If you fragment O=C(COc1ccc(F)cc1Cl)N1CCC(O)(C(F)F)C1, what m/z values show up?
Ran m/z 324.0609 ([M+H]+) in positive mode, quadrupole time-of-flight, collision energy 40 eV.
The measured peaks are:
85.0525,339 "C4H7NO+"
86.0604,376 "C4H8NO+"
95.0297,42 "C6H4F+"
110.0606,47
117.0590,113 "C5H8FNO+"
118.0470,36 "C5H6F2N+"
120.0630,104 "C5H8F2N+"
128.0715,1000 "C6H10NO2+"
136.0574,57 "C5H8F2NO+"
138.0729,63 "C5H10F2NO+"
150.0734,230 "C6H10F2NO+"
159.0012,171 "C7H5ClFO+"
162.0733,362 "C7H10F2NO+"
179.0762,327 "C7H11F2NO2+"
CCS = 166.7
